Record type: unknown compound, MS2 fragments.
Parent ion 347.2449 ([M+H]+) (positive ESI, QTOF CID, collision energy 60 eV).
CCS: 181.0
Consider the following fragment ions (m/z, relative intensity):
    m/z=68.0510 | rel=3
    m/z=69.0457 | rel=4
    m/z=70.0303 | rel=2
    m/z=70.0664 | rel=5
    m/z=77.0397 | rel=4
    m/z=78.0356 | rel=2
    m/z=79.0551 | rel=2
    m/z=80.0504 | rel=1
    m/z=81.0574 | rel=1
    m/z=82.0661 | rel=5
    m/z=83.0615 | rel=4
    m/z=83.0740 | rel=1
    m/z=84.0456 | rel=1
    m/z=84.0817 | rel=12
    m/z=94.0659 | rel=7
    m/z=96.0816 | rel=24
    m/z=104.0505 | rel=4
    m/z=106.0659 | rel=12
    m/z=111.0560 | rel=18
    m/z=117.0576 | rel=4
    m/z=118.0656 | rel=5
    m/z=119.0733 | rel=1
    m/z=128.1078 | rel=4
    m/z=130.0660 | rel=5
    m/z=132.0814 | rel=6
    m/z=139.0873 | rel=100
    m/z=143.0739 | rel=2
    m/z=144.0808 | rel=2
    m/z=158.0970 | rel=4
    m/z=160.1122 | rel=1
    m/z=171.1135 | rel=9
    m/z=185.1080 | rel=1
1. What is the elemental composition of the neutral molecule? C19H30N4O2
2. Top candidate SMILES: COCCN1CCC(NC(=O)N2CCCC(Nc3ccccc3)C2)C1
